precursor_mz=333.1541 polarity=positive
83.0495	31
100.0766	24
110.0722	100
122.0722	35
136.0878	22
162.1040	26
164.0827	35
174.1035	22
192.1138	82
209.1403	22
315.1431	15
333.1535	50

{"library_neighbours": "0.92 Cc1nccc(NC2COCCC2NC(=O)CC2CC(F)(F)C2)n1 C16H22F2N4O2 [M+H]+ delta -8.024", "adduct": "[M+H]+", "formula": "C14H19F3N4O2", "fragments": "315.1431 C14H18F3N4O+; 100.0766 C5H10NO+; 83.0495 C5H7O+", "rdbe": "6", "smiles": "Cc1nccc(NC2COCCC2NC(=O)CCC(F)(F)F)n1", "instrument": "Bruker timsTOF Pro 2", "collision_energy": "40 eV", "ccs": "173.8"}
